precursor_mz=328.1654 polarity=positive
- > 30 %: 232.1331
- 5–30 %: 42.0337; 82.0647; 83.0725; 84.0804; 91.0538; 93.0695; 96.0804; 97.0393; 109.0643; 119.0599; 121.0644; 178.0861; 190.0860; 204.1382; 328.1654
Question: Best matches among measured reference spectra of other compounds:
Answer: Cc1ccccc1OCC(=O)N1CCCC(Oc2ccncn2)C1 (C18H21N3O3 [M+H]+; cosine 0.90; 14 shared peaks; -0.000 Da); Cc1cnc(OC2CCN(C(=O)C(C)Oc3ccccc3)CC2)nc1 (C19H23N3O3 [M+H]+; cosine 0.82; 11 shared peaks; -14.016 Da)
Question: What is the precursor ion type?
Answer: [M+H]+
Question: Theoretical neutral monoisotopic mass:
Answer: 327.1583
Question: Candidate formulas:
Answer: C18H21N3O3 (-0.5 ppm), C14H25F3NO2P (+1.9 ppm), C11H18FN9O2 (+4.2 ppm), C18H24ClF2N (+4.9 ppm); 18 CHNOPSFCl formulas within 5 ppm
Question: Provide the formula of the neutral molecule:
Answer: C18H21N3O3
Question: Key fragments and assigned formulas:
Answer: 232.1331 C14H18NO2+, 190.0860 C11H12NO2+, 121.0644 C8H9O+
Question: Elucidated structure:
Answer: C1(Oc2cnccn2)CCN(C(=O)COc2cccc(C)c2)CC1
Question: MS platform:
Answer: Orbitrap ID-X
Question: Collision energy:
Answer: stepped or merged NCE 15/20/60
